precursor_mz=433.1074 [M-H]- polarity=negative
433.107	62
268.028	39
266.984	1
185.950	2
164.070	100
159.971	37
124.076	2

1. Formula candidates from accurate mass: C13H25ClF2N6O2S2 (+2.2 ppm), C17H20ClN8O2P (+2.6 ppm), C22H24Cl2N2O3 (-4.0 ppm); 139 CHNOPSFCl formulas within 5 ppm
2. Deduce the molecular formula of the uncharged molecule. C22H24Cl2N2O3
3. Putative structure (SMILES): O=C(Nc1ccc(Cl)c(Cl)c1)C1CCC(N2C(=O)C3C4CCC(C4)C3C2=O)CC1
4. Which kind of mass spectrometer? Orbitrap ID-X
5. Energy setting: NCE 20/60 merged
